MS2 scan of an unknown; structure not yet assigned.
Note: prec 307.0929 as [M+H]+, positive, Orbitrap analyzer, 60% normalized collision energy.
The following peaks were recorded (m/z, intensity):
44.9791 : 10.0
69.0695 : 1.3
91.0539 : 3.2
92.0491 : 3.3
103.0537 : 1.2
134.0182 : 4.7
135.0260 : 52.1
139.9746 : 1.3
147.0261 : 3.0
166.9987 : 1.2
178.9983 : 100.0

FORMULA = C15H18N2OS2
SMILES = O=C(NCc1cc(-c2ccsc2)cs1)NC1CCCC1
